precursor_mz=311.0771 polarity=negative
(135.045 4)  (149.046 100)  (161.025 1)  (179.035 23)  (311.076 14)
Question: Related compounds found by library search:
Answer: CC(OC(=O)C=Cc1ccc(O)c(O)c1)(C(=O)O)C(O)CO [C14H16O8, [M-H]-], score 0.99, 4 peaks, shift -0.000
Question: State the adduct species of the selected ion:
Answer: [M-H]-
Question: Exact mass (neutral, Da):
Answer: 312.0845
Question: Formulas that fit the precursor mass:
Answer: C7H17Cl2F3N6 (0.0 ppm), C14H16O8 (-0.5 ppm), C9H17ClN4O6 (+2.3 ppm), C13H11F3N4O2 (+3.1 ppm); 30 CHNOPSFCl formulas within 5 ppm
Question: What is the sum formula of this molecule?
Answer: C14H16O8
Question: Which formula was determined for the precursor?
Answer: C14H15O8-
Question: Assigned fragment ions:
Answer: 179.035 C9H7O4-, 149.046 C5H9O5-, 135.045 C8H7O2-
Question: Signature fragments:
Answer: 179.035 = caffeate
Question: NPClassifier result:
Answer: Shikimates and Phenylpropanoids / Phenylpropanoids (C6-C3)
Question: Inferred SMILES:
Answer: c1cc(C=CC(=O)OCC(O)C(C)(O)C(=O)O)cc(O)c1O
Question: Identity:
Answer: 4-[(E)-3-(3,4-dihydroxyphenyl)prop-2-enoyl]oxy-2,3-dihydroxy-2-methylbutanoic acid
Question: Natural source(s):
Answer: Bidens pilosa
Question: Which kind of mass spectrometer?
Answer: Orbitrap ID-X
Question: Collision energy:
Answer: NCE 15%
